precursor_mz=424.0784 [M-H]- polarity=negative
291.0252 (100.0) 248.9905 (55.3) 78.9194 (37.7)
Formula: C20H20BrN5O
Fragments: 291.0252 C12H12BrN4-, 78.9194 Br-
Smiles: Cc1ccccc1NC(=O)N1CCn2c(Cc3cccc(Br)c3)nnc2C1
Instrument: Bruker timsTOF Pro 2
Collision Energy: 40 eV
Ccs: 195.4
